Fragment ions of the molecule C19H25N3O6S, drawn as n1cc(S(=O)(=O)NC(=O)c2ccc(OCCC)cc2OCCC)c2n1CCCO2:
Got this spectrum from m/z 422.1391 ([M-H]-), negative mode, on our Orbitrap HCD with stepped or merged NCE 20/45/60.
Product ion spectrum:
MZ	norm. int.
422.1390	100
202.0286	14
176.0713	11
149.0112	4
134.0241	5
133.0166	5
123.0557	6
111.0562	8
108.0212	5
95.0245	10
88.9697	5
79.9567	8
77.9650	15
67.0296	15
63.9620	7
41.9981	30
